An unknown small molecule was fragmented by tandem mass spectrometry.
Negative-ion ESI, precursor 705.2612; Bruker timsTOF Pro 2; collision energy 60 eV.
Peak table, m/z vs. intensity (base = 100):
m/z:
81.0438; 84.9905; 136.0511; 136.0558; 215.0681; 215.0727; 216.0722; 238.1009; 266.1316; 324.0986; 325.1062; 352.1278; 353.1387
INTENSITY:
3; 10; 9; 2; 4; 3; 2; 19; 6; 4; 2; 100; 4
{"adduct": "[2M-H]-", "neutral_mass": "353.1351", "precursor_ion": "C34H35F6N6O4-", "fragments": "352.1278 C17H17F3N3O2-; 136.0511 C6H6N3O-; 84.9905 CF3O-", "formula": "C17H18F3N3O2", "rdbe": "9", "groups": "amide, benzene ring, pyrazole, trifluoromethyl", "smiles": "Cc1c[nH]nc1C(=O)NCC1(c2cccc(OC(F)(F)F)c2)CCC1"}
